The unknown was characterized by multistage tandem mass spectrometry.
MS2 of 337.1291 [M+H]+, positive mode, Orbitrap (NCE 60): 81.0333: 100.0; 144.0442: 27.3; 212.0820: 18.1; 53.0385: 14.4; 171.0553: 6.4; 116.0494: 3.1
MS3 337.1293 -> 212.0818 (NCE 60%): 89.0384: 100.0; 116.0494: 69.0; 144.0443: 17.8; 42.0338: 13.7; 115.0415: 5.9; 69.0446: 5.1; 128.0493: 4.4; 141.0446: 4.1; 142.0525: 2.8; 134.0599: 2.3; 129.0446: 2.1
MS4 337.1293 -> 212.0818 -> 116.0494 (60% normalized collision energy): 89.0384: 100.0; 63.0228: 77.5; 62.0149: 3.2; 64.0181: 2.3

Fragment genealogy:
C18H17N4O3+ -(C6H7NO2)-> C12H10N3O+ -(C4H4N2O)-> C8H6N+
- Identify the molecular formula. C18H16N4O3
- Enter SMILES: Cc1nnc(-c2cc3ccccc3n2CC(=O)NCc2ccco2)o1
